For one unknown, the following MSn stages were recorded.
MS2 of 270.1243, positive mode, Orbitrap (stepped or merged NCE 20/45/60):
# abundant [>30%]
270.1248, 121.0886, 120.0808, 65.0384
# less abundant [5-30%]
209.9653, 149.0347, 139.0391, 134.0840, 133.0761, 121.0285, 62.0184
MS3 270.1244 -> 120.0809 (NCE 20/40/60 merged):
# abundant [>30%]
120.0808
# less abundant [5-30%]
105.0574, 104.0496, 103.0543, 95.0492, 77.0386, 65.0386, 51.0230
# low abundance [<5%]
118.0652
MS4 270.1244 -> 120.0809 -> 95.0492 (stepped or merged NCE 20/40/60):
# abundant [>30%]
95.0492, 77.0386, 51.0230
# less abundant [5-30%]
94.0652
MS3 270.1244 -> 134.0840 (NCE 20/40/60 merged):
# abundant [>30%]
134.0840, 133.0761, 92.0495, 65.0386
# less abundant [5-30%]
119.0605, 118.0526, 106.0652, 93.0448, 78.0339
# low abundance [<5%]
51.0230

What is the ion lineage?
C15H16N3O2+ -(C7H6N2O2)-> C8H10N+
Question: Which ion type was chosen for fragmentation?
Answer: [M+H]+
Question: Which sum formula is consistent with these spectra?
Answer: C15H15N3O2
Question: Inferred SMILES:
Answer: CN(C)c1ccc(N=Nc2ccc(C(=O)O)cc2)cc1
